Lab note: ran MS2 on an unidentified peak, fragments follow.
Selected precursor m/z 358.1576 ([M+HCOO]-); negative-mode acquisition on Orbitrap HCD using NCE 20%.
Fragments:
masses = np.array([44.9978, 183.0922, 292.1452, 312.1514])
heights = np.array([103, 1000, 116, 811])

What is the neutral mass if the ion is [M+HCOO]-? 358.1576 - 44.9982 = 313.1594 Da.
There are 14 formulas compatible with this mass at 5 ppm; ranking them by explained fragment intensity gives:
C18H20FN3O +1.1 ppm, 100%
C8H18F3N9O +2.4 ppm, 100%
C21H19N3 +4.8 ppm, 100%
Fragment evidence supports C18H20FN3O and C21H19N3 equally; accepted formula C18H20FN3O at +1.1 ppm with RDBE 10.
Product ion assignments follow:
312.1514 C18H19FN3O-, loss of formic acid from the adduct (CH2O2)
292.1452 C18H18N3O-, loss of CH3FO2
183.0922 C12H11N2-, loss of C7H10FNO3
Here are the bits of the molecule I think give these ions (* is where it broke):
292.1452 *C1(C)CC(NC(=O)Nc2ccc(-c3ccncc3)c(C)c2)C1
183.0922 *Nc1ccc(-c2ccncc2)c(C)c1
With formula C18H20FN3O, the structure that explains the spectrum is Cc1cc(NC(=O)NC2CC(C)(F)C2)ccc1-c1ccncc1.
